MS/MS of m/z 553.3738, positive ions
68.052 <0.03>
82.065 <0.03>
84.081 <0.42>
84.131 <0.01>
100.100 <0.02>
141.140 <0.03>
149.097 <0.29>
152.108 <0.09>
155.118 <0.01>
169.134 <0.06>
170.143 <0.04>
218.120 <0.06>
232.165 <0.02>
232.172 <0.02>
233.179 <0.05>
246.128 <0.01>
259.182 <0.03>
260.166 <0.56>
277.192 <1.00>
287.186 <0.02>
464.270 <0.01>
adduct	[2M+H]+
neutral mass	276.1838
formula	C16H24N2O2
groups	amide; primary amine; benzene ring; piperidine
smiles	CCC(Oc1ccccc1C)C(=O)N1CCCC(N)C1
instrument	Bruker timsTOF Pro 2
collision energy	40 eV
ccs	229.3
